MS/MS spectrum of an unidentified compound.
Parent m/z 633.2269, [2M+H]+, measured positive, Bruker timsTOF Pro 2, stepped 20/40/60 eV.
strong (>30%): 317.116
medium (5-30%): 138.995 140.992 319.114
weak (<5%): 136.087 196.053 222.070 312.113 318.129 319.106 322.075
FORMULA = C16H17ClN4O
GROUPS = amide, aniline nitrogen, benzene ring, aryl chloride
NAME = 1-(2-chlorobenzoyl)-4-(pyrazin-2-yl)-1,4-diazepane
SMILES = O=C(c1ccccc1Cl)N1CCCN(c2cnccn2)CC1
